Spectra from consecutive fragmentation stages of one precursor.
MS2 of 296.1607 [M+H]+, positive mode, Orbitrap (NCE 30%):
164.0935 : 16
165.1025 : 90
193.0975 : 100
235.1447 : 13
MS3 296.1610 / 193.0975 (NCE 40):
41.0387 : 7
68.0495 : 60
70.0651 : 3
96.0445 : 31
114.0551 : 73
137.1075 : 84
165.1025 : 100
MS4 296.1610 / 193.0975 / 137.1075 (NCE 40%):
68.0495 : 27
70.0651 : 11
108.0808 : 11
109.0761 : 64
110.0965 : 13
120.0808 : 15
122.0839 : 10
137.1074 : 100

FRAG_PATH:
C14H22N3O4+, minus C4H9NO2 gives C10H13N2O2+, minus C2O2 gives C8H13N2+
FORMULA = C14H21N3O4
CLASS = Organic acids and derivatives > Carboxylic acids and derivatives > Amino acids, peptides, and analogues
SMILES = CC(CC12CCCN1C(=O)C1CCCN1C2=O)OC(N)=O
